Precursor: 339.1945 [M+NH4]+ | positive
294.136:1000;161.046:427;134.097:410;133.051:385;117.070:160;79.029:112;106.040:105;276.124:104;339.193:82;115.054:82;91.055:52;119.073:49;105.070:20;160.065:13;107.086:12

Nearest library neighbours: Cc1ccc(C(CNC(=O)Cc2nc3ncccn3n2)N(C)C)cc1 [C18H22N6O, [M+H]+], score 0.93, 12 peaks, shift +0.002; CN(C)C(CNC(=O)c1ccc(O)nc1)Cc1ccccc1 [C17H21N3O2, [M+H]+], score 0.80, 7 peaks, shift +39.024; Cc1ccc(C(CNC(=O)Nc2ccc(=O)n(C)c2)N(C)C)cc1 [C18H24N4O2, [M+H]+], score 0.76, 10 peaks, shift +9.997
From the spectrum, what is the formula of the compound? C15H23N5OS
What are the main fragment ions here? 294.136 C13H20N5OS+, 276.124 C13H18N5S+, 119.073 C8H9N+, 79.029 C4H3N2+
Which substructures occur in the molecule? urea, pyrazole, thiazole
Translate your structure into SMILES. CCC(NC(=O)NCc1c(C)nn(CC)c1C)c1nccs1
Instrument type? Bruker timsTOF Pro 2
CE: 20/40/60 eV combined
Collision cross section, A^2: 179.5
